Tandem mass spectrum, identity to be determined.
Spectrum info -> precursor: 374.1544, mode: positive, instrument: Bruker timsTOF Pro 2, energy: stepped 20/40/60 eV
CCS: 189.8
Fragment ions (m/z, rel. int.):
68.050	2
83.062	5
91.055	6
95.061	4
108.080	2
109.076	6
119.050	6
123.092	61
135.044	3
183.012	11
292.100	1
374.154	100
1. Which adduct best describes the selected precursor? [M+H]+
2. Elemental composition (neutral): C19H23N3O3S
3. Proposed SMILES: Cn1nccc1C1CC2CCC(C1)N2S(=O)(=O)c1cccc2c1OCC2
